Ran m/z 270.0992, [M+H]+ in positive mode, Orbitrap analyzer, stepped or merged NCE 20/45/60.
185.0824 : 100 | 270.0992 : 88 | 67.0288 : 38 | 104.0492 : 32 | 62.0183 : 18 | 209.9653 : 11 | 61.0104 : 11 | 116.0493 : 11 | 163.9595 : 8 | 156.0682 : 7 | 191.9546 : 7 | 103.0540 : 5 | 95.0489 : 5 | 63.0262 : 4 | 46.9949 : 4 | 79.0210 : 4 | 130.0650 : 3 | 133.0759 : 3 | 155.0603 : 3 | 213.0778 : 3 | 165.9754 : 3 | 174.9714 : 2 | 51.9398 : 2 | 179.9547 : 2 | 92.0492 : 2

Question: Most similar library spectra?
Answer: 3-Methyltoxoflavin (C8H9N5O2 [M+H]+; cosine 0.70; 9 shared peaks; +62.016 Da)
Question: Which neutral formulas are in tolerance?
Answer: C7H17Cl2N7 (-1.2 ppm), C13H11N5O2 (+2.4 ppm), C9H16FNO7 (+3.1 ppm), C11H16N3O3P (-3.7 ppm), C12H16ClN3O2 (-4.4 ppm); 10 CHNOPSFCl formulas within 5 ppm
Question: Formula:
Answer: C13H11N5O2
Question: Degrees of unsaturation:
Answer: 11
Question: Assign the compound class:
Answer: Diazines / Pyrimidines and pyrimidine derivatives
Question: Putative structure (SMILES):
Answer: Cn1nc(-c2ccccc2)nc2c(=O)n(C)c(=O)nc1-2
